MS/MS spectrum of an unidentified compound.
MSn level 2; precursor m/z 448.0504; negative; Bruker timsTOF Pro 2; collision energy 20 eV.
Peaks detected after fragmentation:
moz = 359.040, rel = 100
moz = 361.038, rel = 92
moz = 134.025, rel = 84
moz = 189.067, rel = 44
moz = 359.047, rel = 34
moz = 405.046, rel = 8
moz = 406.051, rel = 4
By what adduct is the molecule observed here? [M+HCOO]-
What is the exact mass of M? 403.0532
State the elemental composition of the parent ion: C19H19BrN3O5-
Identify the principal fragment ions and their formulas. 359.040 C17H16BrN2O2-, 189.067 C10H9N2O2-, 134.025 C7H4NO2-
Which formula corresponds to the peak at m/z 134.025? C7H4NO2-
What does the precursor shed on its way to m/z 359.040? C2H3NO3
Which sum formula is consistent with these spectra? C18H18BrN3O3
Sum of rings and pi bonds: 11
Moieties: amide, tertiary amine, benzene ring, aryl bromide
Common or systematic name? 2-{[(4-bromophenyl)methyl][2-(2-oxo-2,3-dihydro-1,3-benzoxazol-3-yl)ethyl]amino}acetamide
Which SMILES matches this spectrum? NC(=O)CN(CCn1c(=O)oc2ccccc21)Cc1ccc(Br)cc1
